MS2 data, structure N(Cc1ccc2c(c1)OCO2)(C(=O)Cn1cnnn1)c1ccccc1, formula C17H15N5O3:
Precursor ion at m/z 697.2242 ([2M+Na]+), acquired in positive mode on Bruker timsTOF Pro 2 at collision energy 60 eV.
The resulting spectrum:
+++, over 30% at m/z 276.0633.
++, 5 to 30% at m/z 360.1079 135.0446 135.0528.
+, up to 5% at m/z 278.0815.
CCS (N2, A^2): 251.7
